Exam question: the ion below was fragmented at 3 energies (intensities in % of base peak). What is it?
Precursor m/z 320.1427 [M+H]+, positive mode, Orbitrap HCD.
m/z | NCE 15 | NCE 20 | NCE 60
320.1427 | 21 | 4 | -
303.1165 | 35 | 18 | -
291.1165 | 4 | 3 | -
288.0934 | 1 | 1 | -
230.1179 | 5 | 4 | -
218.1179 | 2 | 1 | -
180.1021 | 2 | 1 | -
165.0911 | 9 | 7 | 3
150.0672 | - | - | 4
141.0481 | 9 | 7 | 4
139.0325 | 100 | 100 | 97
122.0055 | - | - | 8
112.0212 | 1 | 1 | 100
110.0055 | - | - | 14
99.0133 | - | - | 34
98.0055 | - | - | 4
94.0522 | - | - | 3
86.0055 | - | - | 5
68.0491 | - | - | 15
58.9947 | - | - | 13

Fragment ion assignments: 303.1165 C16H19N2O2S+, 139.0325 C6H7N2S+, 110.0055 C5H4NS+. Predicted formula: C16H21N3O2S. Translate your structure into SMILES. COc1ccc(CCNCc2cnc(SC)nc2)cc1OC.
